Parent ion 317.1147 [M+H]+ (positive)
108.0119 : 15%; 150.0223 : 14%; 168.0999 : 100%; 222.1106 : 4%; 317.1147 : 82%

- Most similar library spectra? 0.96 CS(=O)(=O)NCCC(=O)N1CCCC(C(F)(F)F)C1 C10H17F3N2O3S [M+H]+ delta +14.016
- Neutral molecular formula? C11H19F3N2O3S
- Index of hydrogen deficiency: 2
- Resolved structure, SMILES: CC1C(C(F)(F)F)CCCN1C(=O)CCNS(C)(=O)=O
- Which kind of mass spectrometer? Bruker timsTOF Pro 2
- Collision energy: 20 eV
- Collision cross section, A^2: 165.7
